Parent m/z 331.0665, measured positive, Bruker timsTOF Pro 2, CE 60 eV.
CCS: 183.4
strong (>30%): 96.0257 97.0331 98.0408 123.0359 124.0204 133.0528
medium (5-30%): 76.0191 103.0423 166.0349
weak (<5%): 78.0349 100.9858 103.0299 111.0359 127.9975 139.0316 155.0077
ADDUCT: [M+H]+
FORMULA: C15H11FN4O2S
SMILES: COc1cccc(-c2nsc(NC(=O)c3ccncc3F)n2)c1
